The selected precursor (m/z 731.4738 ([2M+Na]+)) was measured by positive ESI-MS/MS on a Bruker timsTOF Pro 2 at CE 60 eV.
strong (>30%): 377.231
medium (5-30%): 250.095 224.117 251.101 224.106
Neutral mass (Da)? 354.2420
Formula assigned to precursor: C42H60N8NaO2+
Main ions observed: 377.231 C21H30N4NaO+; 250.095 C13H13N3NaO+; 224.117 C12H15N3Na+
What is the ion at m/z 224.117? C12H15N3Na+
What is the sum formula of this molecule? C21H30N4O
Count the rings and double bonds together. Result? 9
Which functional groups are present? urea; benzene ring; imidazole
Which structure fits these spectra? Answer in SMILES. C1CC(NC(=O)NCCc2nccn2Cc2ccccc2)CCC1CC
